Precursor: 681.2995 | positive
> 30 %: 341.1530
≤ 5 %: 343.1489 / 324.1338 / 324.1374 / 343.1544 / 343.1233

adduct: [2M+H]+
formula: C16H24N2O4S
fragments: 341.1530 C16H25N2O4S+
instrument: Bruker timsTOF Pro 2
collision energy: 20 eV
ccs: 257.8
